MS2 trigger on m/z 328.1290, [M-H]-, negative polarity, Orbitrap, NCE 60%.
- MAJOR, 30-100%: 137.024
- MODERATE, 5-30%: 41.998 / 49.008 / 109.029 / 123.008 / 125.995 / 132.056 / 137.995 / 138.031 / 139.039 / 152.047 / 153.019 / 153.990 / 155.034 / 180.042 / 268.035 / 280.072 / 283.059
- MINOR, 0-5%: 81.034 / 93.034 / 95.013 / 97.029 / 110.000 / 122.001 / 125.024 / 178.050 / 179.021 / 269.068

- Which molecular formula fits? C17H19N3O4
- Precursor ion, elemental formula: C17H18N3O4-
- What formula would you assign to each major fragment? 280.072 C15H10N3O3-; 178.050 C9H8NO3-; 132.056 C7H6N3-; 41.998 CNO-
- Top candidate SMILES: COc1cc(C(=O)NN=C(C)c2cccnc2)cc(OC)c1OC
